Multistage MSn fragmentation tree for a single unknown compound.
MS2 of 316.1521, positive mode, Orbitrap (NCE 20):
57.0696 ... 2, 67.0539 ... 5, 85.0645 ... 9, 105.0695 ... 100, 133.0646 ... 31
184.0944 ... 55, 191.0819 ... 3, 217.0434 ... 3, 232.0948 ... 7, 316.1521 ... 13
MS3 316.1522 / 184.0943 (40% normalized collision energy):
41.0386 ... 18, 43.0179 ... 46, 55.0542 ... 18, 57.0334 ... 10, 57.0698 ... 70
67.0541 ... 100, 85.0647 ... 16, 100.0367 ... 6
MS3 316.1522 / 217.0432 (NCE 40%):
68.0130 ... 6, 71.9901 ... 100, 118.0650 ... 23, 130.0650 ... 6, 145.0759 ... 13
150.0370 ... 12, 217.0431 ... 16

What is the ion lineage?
C16H21F3NO2+, minus C9H8O gives C7H13F3NO+
Q: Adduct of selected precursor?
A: [M+H]+
Q: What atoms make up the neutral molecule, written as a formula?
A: C16H20F3NO2
Q: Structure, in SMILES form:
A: O=C(CCc1ccccc1)N(CC(F)(F)F)C1CCOCC1
